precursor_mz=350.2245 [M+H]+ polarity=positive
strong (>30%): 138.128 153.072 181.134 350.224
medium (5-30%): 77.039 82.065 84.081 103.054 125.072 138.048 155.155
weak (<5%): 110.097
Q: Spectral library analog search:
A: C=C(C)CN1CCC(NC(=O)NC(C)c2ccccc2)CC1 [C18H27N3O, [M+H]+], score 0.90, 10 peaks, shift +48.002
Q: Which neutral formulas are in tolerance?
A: C19H28FN3O2 (+1.9 ppm), C19H31N3OS (-4.5 ppm), C16H32FN3O2S (-7.7 ppm); 23 CHNOPSFCl formulas within 10 ppm
Q: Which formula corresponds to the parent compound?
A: C19H28FN3O2
Q: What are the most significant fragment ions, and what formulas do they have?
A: 181.134 C10H17N2O+, 155.155 C9H19N2+, 153.072 C9H10FO+, 138.128 C9H16N+, 103.054 C8H7+, 84.081 C5H10N+, 82.065 C5H8N+, 77.039 C6H5+
Q: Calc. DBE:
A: 7
Q: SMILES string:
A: C=C(C)CN1CCC(NC(=O)NC(C)c2c(F)cccc2OC)CC1
Q: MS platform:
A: Bruker timsTOF Pro 2
Q: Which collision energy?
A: stepped 20/40/60 eV
Q: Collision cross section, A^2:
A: 183.2
